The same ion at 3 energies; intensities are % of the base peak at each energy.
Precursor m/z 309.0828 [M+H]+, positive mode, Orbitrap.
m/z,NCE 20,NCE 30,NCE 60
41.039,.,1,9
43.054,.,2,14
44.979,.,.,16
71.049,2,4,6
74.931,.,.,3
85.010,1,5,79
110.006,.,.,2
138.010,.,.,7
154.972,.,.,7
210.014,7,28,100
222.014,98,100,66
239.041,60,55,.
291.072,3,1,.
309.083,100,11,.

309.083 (C15H18ClN2OS+) rules the low-energy spectrum, and 210.014 (C10H9ClNS+) rules the high-energy one.
FRAGMENTS: 239.041 C11H12ClN2S+; 222.014 C11H9ClNS+; 210.014 C10H9ClNS+; 43.054 C3H7+
FORMULA: C15H17ClN2OS
SMILES: CCCC(=O)NCCc1csc(-c2ccc(Cl)cc2)n1
NAME: Azoramide
